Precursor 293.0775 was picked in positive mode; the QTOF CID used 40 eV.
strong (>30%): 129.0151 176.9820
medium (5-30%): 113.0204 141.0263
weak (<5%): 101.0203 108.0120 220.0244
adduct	[M+H]+
formula	C11H14F2N2O3S
smiles	CN(C)C(=O)CN(C)S(=O)(=O)c1c(F)cccc1F
